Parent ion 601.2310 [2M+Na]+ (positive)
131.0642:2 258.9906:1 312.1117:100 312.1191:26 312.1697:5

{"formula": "C18H15N3O", "instrument": "Bruker timsTOF Pro 2", "collision_energy": "20/40 eV combined", "ccs": "236.7"}
